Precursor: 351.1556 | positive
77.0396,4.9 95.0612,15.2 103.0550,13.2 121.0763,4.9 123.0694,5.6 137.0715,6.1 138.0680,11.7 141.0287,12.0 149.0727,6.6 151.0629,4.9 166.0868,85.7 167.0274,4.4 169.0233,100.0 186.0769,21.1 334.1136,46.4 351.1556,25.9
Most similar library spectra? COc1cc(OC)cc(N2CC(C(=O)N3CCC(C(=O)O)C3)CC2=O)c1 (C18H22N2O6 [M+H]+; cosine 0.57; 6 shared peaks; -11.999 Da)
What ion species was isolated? [M+H]+
Which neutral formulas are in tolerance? C13H19ClN10 (+0.2 ppm), C17H22N2O6 (+1.5 ppm), C12H23ClF4N4O (-3.8 ppm), C16H31O2PS2 (-5.7 ppm), C14H23F5O4 (-9.5 ppm); 73 CHNOPSFCl formulas within 10 ppm
Molecular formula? C17H22N2O6
Annotated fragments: 186.0769 C8H12NO4+; 166.0868 C9H12NO2+; 95.0612 C5H7N2+
Proposed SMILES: O(C)c1cc(OC)cc(N2CC(C(=O)N(C)CCC(=O)O)CC2=O)c1
Instrument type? Bruker timsTOF Pro 2
Which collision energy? stepped 20/40/60 eV
Collision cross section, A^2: 183.6
